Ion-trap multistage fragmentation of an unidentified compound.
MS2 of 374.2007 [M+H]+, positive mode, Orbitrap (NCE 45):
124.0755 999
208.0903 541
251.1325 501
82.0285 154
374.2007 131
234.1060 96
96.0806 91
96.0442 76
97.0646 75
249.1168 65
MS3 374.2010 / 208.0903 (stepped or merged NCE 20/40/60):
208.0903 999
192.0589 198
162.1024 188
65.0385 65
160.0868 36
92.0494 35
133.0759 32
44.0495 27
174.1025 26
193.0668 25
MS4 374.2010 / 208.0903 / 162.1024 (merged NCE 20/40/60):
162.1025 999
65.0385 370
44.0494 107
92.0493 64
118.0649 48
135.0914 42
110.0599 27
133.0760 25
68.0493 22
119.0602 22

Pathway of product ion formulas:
C19H28N5OS+, minus C9H14N2O gives C10H14N3S+, minus CH2S gives C9H12N3+
FORMULA	C19H27N5OS
SMILES	CSc1nc(C2CC2)cc(N2CCN(Cc3ncoc3C(C)C)CC2)n1
